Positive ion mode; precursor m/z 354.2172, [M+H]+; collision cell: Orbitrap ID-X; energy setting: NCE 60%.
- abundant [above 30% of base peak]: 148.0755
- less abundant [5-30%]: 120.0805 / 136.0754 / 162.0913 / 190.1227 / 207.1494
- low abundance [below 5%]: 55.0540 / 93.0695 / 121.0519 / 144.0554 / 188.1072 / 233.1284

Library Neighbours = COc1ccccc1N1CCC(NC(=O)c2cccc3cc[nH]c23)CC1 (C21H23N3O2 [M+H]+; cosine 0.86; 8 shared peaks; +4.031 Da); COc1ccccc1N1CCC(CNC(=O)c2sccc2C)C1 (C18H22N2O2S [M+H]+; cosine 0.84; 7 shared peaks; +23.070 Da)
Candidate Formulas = C11H25F2N9O2 (0.0 ppm), C21H27N3O2 (-1.1 ppm), C16H27F4N3O (+2.5 ppm); 14 CHNOPSFCl formulas within 5 ppm
Formula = C21H27N3O2
Smiles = COc1ccccc1N1CCC(CNC(=O)c2cc3c([nH]2)CCCC3)C1
